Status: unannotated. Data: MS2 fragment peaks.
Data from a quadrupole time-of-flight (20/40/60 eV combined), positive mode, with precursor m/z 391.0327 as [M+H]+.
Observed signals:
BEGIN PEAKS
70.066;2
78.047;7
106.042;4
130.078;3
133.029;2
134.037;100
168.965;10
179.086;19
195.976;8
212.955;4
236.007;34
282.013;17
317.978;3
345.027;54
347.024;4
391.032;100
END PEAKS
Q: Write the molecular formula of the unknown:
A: C14H19BrN2O4S
Q: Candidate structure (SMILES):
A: CCNS(=O)(=O)C1CCN(C(C(=O)O)c2ccccc2Br)C1
